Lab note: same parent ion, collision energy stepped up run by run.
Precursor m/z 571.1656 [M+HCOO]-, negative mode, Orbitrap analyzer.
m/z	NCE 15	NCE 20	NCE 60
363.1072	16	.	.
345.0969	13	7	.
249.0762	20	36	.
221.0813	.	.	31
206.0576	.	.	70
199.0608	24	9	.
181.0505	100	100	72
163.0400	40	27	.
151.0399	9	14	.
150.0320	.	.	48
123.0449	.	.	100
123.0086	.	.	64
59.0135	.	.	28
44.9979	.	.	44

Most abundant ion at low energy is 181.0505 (C9H9O4-); at high energy it is 123.0449 (C7H7O2-).
1. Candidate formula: C24H30O13
2. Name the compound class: Hydrolyzable tannins
3. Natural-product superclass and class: Terpenoids; Monoterpenoids
4. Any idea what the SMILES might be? COc1ccc(C(=O)OC2C3C=COC(OC4OC(CO)C(O)C(O)C4O)C3C3(CO)OC23)cc1OC
5. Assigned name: 6-O-Veratroylcatalpol
6. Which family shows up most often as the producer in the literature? Plantaginaceae
